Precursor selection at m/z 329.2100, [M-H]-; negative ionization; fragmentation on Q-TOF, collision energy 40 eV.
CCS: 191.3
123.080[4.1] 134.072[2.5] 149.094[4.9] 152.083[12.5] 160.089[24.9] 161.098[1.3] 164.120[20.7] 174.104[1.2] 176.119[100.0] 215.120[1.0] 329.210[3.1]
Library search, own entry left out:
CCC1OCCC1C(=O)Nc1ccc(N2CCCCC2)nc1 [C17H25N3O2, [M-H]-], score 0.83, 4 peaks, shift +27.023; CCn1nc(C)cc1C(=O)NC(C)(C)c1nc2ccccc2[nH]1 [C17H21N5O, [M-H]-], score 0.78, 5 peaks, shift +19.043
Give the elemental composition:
C17H26N6O
rdbe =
8
In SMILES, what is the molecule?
Cc1nn(C)c(C)c1C(=O)N1CCCCC1c1n[nH]c(C(C)C)n1
